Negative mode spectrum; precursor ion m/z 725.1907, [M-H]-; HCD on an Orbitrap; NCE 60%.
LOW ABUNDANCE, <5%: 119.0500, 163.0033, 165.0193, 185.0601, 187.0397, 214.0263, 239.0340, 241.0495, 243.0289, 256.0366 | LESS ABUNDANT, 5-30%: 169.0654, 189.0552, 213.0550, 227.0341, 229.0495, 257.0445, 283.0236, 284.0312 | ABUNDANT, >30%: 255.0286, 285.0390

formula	C32H38O19
smiles	CC1OC(Oc2cc(O)c3c(=O)c(OC4OC(CO)C(OC5OC(CO)C(O)C(O)C5O)C4O)c(-c4ccc(O)cc4)oc3c2)C(O)C(O)C1O
